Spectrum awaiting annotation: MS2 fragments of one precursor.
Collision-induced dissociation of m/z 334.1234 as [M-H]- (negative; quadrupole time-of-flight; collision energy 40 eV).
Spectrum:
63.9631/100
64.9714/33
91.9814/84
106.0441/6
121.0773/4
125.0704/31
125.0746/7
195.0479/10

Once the [M-H]- adduct is accounted for, M = 334.1234 + 1.0073 = 335.1307 Da.
Got 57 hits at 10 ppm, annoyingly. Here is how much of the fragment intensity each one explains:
C16H21N3O3S +0.9 ppm, 100%
C13H22FN3O4S -2.5 ppm, 100%
C10H22N7O2PS +4.0 ppm, 100%
Candidate C16H21N3O3S preferred (+0.9 ppm, RDBE 8); candidates such as C13H22FN3O4S achieve the same coverage only with more heteroatom kinds.
MS2 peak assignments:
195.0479 C10H11O2S-, loss of C6H9N3O
121.0773 C7H9N2-, loss of C9H11NO3S
91.9814 CH2NO2S-, loss of C15H18N2O
64.9714 HO2S-, loss of C16H19N3O
63.9631 O2S-, loss of C16H20N3O
Putative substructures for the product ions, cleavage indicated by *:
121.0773 *C1CCn2ccnc2C1
Our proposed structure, COc1cccc(CS(=O)(=O)NCC2CCn3ccnc3C2)c1, matches the formula C16H21N3O3S.
